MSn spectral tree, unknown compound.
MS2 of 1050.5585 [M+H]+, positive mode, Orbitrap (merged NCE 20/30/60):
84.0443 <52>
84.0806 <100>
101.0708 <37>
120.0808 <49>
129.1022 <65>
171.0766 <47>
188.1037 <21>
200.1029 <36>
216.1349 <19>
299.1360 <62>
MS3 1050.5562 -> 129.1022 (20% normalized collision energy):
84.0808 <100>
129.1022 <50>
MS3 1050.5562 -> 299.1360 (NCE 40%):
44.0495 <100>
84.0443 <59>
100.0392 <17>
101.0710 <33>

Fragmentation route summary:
C46H76N13O15+ -(C40H63N11O14)-> C6H13N2O+
Which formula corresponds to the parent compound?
C46H75N13O15
Structural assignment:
CC(=O)NCC(=O)NC(C)C(=O)NC(CCC(N)=O)C(=O)NC(Cc1ccccc1)C(=O)NC(CO)C(=O)NC(CCCCN)C(=O)NC(C(=O)NC(C)C(=O)NC(C)C(=O)NC(CCCCN)C(=O)O)C(C)O
